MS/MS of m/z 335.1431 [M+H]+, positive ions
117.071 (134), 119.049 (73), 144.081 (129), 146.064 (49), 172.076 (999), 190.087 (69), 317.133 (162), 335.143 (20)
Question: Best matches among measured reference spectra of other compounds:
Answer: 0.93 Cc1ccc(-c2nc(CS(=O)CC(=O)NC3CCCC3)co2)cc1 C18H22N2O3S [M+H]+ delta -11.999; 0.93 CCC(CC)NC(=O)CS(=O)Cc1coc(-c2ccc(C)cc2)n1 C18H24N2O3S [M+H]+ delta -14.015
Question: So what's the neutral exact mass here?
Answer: 334.1351
Question: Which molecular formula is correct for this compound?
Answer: C17H22N2O3S
Question: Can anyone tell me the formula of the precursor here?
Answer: C17H23N2O3S+
Question: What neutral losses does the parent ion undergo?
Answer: H2O (water) to 317.133
Question: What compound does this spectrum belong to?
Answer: 2-{[2-(4-methylphenyl)-1,3-oxazol-4-yl]methanesulfinyl}-N-(2-methylpropyl)acetamide
Question: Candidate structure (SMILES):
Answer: Cc1ccc(-c2nc(CS(=O)CC(=O)NCC(C)C)co2)cc1
Question: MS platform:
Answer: Bruker timsTOF Pro 2
Question: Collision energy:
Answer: 20 eV
Question: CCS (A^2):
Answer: 179.7
